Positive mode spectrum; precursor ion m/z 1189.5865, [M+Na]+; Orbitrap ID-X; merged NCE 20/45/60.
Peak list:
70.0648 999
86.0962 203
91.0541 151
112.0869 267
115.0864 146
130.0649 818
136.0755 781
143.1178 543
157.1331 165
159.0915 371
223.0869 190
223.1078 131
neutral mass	1166.5985
precursor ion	C56H78N16NaO12+
fragments	159.0915 C10H11N2+; 143.1178 C7H15N2O+; 136.0755 C8H10NO+; 130.0649 C9H8N+; 70.0648 C4H8N+
diagnostic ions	159.0915 = tryptophan immonium; 136.0755 = tyrosine immonium; 130.0649 = indolylmethyl (quinolinium); 91.0541 = benzyl/tropylium
formula	C56H78N16O12
rdbe	26
groups	amide, lactam, phenol, alcohol, guanidine, benzene ring, indole
smiles	CCNC(=O)C1CCCN1C(=O)C(CCCN=C(N)N)NC(=O)C(CC(C)C)NC(=O)C(C)NC(=O)C(Cc1ccc(O)cc1)NC(=O)C(CO)NC(=O)C(Cc1c[nH]c2ccccc12)NC(=O)C(Cc1cnc[nH]1)NC(=O)C1CCC(=O)N1
name	Alarelin
